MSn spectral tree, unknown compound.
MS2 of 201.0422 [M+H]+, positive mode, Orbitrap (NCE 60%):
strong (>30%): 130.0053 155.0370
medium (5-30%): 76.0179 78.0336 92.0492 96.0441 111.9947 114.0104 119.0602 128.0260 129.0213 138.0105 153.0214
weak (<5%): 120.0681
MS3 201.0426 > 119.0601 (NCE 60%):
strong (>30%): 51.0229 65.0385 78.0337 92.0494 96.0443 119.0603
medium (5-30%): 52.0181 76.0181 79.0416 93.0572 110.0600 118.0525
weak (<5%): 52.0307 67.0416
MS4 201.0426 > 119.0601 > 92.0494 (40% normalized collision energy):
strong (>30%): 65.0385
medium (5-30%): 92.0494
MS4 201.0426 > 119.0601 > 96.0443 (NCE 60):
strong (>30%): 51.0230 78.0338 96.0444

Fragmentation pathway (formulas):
C8H10ClN2O2+ -(CH3ClO2)-> C7H7N2+ -(CHN)-> C6H6N+
Give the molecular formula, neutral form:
C8H9ClN2O2
Translate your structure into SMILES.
CN(CC(=O)O)c1ccc(Cl)cn1
